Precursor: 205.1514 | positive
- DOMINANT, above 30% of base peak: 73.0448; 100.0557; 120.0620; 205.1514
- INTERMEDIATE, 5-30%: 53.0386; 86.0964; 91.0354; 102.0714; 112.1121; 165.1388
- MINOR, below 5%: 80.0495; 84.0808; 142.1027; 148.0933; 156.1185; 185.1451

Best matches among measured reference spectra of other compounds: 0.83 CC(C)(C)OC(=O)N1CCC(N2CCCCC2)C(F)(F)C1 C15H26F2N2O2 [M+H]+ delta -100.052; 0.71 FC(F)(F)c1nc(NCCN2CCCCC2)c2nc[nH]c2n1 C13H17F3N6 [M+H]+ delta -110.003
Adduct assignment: [M+H]+
MolecularFormula: C10H18F2N2
Neutral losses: C5H11N (piperidine) to 120.0620
In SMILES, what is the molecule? FC1(F)CNCCC1N1CCCCC1
Proper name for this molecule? 3',3'-Difluoro-1,4'-bipiperidine
MS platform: Orbitrap ID-X
Collision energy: 45% (normalized)
